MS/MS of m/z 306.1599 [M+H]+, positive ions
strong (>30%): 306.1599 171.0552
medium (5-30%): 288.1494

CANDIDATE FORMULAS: C19H19N3O (-0.6 ppm), C9H17F2N9O (+0.7 ppm), C12H16FN9 (+4.4 ppm); 10 CHNOPSFCl formulas within 5 ppm
FORMULA: C19H19N3O
SMILES: c1cccc2cc(C(=O)Nc3c(C)cc(C)cc3C)c(N)nc12
NAME: 2-amino-N-(2,4,6-trimethylphenyl)quinoline-3-carboxamide
INSTRUMENT: Orbitrap ID-X
COLLISION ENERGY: NCE 20%
